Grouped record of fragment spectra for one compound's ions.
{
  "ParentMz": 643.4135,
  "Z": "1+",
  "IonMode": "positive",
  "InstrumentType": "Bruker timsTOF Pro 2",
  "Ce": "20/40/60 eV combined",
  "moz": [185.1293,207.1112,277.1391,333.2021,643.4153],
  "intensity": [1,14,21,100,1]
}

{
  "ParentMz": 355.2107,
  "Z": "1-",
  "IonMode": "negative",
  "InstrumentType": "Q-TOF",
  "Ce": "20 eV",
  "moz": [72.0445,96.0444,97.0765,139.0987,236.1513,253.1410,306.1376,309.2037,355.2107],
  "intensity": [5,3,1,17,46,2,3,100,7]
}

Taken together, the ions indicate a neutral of 310.2121 from 643.4135 as [2M+Na]+; 310.2125 from 355.2107 as [M+HCOO]-.
Formula	C14H26N6O2
Fragments	from the [2M+Na]+ precursor, 333.2021 C14H26N6NaO2+, 277.1391 C10H18N6NaO2+, 207.1112 C9H16N2NaO2+
Smiles	CNC(=O)CC1(O)CCCN(Cc2nnnn2C(C)(C)C)C1
